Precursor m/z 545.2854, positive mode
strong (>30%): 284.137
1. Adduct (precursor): [2M+Na]+
2. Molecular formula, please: C14H19N3O2
3. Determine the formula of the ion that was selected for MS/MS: C28H38N6NaO4+
4. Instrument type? Bruker timsTOF Pro 2
5. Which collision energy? 20 eV
6. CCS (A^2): 237.4
